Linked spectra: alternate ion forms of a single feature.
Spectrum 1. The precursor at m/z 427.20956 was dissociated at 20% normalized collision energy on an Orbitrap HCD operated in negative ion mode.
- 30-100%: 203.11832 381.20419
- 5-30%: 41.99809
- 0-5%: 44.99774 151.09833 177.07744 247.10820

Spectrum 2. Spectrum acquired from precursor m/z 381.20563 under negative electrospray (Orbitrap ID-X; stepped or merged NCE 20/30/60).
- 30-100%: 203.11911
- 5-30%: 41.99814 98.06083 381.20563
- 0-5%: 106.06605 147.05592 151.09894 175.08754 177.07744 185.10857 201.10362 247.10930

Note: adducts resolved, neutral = 382.2114 from 427.20956 as [M+HCOO]-; 382.2129 from 381.20563 as [M-H]-.
Which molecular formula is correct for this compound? C20H26N6O2. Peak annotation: from the [M+HCOO]- precursor, 381.20419 C20H25N6O2-, 203.11832 C12H15N2O-, 151.09833 C7H11N4-, 41.99809 CNO-. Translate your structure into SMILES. C1CC(NC(=O)Nc2cccc(CN3CCCCC3=O)c2)Cn2c(C)nnc21.
